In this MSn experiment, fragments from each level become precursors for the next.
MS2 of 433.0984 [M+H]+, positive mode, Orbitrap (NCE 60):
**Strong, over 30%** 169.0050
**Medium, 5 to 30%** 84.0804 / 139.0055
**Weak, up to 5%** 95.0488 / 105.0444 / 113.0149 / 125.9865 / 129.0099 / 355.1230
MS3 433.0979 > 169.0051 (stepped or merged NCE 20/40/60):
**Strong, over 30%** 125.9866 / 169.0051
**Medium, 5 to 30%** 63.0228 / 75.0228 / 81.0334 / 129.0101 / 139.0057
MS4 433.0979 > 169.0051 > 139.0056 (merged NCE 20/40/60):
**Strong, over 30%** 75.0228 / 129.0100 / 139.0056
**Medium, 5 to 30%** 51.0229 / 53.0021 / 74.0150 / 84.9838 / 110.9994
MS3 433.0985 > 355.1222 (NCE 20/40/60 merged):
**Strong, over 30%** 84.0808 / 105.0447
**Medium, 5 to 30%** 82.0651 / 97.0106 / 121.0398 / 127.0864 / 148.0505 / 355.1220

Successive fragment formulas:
C21H22ClN2O4S+ -(C13H16N2O2S)-> C8H6ClO2+
1. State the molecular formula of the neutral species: C21H21ClN2O4S
2. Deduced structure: C1CCOC1CN(C(=O)c1cc(Cl)ccc1OC)c1nc2c(OC)cccc2s1
